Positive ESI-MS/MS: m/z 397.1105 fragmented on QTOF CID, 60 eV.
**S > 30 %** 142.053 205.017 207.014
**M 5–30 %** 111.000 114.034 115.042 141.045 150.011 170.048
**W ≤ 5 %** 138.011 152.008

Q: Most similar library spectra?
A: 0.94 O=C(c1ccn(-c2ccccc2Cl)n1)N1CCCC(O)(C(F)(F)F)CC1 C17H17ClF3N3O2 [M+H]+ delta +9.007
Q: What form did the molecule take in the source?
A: [M+H]+
Q: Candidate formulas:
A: C17H21ClN4O3S (+2.4 ppm), C16H25ClO7S (+5.7 ppm), C13H22F5N2O2PS (-7.0 ppm); 198 CHNOPSFCl formulas within 10 ppm
Q: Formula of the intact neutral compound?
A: C17H21ClN4O3S
Q: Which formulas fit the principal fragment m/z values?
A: 205.017 C10H6ClN2O+; 141.045 C9H5N2+; 111.000 C6H4Cl+
Q: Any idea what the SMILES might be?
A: CS(=O)(=O)NCC1CCN(C(=O)c2ccn(-c3ccccc3Cl)n2)CC1
